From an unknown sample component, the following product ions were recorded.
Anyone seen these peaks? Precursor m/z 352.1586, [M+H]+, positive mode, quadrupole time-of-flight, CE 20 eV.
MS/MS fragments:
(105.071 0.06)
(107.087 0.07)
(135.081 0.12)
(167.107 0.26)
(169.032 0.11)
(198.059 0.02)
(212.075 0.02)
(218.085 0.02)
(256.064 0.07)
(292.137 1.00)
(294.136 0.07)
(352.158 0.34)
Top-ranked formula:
C18H25NO4S
Give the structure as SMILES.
COC(=O)C1CC2CCCCC2N1S(=O)(=O)c1cc(C)ccc1C
